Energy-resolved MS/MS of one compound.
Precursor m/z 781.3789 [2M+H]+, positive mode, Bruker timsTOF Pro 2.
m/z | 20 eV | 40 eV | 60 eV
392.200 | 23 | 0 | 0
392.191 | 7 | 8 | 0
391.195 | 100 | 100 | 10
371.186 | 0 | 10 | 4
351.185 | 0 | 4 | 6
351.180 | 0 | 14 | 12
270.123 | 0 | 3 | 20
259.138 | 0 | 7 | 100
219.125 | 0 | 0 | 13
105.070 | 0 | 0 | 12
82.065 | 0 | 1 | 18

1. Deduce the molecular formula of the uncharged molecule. C20H24F2N4O2
2. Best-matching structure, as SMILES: O=C(Cn1ccc(C(F)F)n1)NC1CCN(C(=O)CCc2ccccc2)CC1
3. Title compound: 2-[3-(difluoromethyl)-1H-pyrazol-1-yl]-N-[1-(3-phenylpropanoyl)piperidin-4-yl]acetamide
